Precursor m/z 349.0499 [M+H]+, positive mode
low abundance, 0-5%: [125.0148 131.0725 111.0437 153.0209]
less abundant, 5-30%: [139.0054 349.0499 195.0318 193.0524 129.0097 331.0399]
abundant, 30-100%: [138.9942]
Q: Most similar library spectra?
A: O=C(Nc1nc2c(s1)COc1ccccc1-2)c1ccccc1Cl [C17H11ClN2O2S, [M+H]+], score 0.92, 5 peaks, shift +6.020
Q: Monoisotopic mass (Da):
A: 348.0432
Q: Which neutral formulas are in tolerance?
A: C17H14Cl2N2O2 (-1.8 ppm), C10H13ClF4N4OS (-2.4 ppm), C10H11Cl2FN8O (+2.7 ppm), C11H8F4N6OS (+2.8 ppm); 66 CHNOPSFCl formulas within 5 ppm
Q: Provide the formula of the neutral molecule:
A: C17H14Cl2N2O2
Q: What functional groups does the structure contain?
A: amide; alcohol; benzene ring; aryl chloride
Q: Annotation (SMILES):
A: CC1=NN(C(=O)c2ccccc2Cl)C(O)(c2ccc(Cl)cc2)C1
Q: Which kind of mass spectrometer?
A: Orbitrap ID-X
Q: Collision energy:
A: stepped or merged NCE 15/20/60
